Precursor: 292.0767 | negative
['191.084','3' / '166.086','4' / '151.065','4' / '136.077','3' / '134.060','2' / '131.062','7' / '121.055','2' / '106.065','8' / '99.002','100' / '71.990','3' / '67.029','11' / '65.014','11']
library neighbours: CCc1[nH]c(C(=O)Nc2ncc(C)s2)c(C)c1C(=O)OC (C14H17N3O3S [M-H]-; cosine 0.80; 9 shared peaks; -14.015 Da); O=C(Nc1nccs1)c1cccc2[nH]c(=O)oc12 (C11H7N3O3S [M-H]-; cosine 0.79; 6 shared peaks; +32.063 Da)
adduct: [M-H]-
neutral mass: 293.0834
formula: C13H15N3O3S
groups: ester; amide; methoxy; thiazole
smiles: COC(=O)c1c(CC)[nH]c(C(=O)Nc2nccs2)c1C
instrument: Bruker timsTOF Pro 2
collision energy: 60 eV
ccs: 167.8
